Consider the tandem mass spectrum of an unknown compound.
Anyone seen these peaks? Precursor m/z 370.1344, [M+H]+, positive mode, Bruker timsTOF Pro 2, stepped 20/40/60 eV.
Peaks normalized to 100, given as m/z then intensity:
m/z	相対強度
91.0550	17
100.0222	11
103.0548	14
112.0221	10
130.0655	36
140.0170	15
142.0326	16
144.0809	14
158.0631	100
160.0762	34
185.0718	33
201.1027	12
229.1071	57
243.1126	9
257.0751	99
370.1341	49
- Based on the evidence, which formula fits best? C18H19N5O2S
- Tentative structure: Cc1cccc(-n2cc(C(=O)N3CCOCC3c3nc(C)cs3)nn2)c1
